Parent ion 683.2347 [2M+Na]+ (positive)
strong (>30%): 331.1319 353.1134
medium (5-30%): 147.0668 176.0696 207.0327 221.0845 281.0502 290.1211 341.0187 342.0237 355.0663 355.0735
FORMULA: C12H21F3N2O3S
SMILES: CC(C)(NS(C)(=O)=O)C(=O)NC1CCC(C(F)(F)F)CC1
NAME: 2-methanesulfonamido-2-methyl-N-[4-(trifluoromethyl)cyclohexyl]propanamide
INSTRUMENT: Bruker timsTOF Pro 2
COLLISION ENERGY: 40 eV
CCS: 241.2
